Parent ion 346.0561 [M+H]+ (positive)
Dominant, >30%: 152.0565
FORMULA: C10H12N5O7P
SMILES: NC1=NC(=O)C2N=CN(C3OC4COP(=O)(O)OC4C3O)C2=N1
INSTRUMENT: Orbitrap ID-X
COLLISION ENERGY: NCE 30
